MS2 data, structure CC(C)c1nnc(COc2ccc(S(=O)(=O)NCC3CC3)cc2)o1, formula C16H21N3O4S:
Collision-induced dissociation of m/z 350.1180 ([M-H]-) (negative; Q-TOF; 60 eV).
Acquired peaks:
63.961 33, 77.966 78, 92.027 670, 93.034 244, 108.022 625, 118.030 46, 120.046 1000, 144.046 38, 155.989 355, 156.996 50, 160.077 164, 184.007 54
Collision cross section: 186.5
